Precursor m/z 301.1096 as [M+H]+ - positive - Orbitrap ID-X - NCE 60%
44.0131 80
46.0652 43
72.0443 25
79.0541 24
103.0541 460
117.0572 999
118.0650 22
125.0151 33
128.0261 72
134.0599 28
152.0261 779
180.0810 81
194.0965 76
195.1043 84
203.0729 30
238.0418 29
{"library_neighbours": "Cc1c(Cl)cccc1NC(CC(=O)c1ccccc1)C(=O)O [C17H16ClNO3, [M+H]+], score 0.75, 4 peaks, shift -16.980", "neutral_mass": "300.1029", "formula": "C17H17ClN2O", "precursor_ion": "C17H18ClN2O+", "diagnostic_ions": "125.0151 = chlorobenzyl", "rdbe": "10", "smiles": "CCN=C1Nc2ccc(Cl)cc2C(C)(c2ccccc2)O1"}
